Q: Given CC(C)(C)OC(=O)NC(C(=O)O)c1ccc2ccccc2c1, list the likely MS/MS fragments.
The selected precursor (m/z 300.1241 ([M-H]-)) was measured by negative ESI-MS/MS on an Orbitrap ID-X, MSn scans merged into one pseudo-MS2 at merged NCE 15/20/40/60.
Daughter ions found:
41.9984(39) "CNO-"; 57.0345(57) "C3H5O-"; 57.9933(5) "CNO2-"; 73.0658(35) "C4H9O-"; 143.0502(3); 152.0506(59) "C11H6N-"; 154.0662(100) "C11H8N-"; 156.0816(14) "C11H10N-"; 168.0451(6) "C11H6NO-"; 170.0608(5) "C11H8NO-";
182.0606(76) "C12H8NO-"; 214.0499(9) "C12H8NO3-"; 256.1334(70) "C16H18NO2-"; 288.1232(9) "C16H18NO4-"
